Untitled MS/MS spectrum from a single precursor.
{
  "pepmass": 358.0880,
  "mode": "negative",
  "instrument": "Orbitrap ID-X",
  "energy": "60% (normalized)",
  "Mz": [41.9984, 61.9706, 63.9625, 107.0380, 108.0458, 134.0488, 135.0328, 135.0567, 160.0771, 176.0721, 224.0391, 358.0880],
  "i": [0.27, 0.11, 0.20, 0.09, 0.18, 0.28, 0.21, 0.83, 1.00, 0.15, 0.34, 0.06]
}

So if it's [M-H]-, the molecule itself is 358.0880 + 1.0073 = 359.0953 Da.
Mass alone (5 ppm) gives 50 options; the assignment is C17H17N3O4S, error +3.6 ppm, RDBE 11.
Key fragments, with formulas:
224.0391 C10H10NO3S-, loss of C7H6N2O
160.0771 C10H10NO-, loss of C7H6N2O3S
135.0567 C7H7N2O-, loss of C10H9NO3S
134.0488 C7H6N2O-, loss of C10H10NO3S
41.9984 CNO-, loss of C16H16N2O3S; cyanate
Structure: O=C1CCCN1c1ccc(S(=O)(=O)Nc2cnc3c(c2)CCO3)cc1 (C17H17N3O4S).
